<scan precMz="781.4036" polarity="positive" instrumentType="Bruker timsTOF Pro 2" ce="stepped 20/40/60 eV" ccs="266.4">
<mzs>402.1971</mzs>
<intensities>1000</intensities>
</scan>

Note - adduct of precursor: [2M+Na]+. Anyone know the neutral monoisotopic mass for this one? 379.2071. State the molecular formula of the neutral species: C20H27F2N3O2. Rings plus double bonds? 8.
